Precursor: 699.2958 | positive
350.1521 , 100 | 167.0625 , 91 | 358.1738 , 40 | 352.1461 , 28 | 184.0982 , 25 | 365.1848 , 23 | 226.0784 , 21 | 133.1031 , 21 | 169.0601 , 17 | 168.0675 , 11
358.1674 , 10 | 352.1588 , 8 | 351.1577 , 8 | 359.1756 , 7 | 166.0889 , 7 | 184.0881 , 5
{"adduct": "[2M+H]+", "formula": "C19H24ClNO3", "fragments": "350.1521 C19H25ClNO3+; 184.0982 C9H14NO3+; 184.0881 C10H15ClN+; 167.0625 C10H12Cl+; 133.1031 C10H13+", "smiles": "CC(C)C(NC(=O)C1CC2(CC(C(=O)O)C2)C1)c1ccc(Cl)cc1", "instrument": "Bruker timsTOF Pro 2", "collision_energy": "40 eV", "ccs": "251.3"}
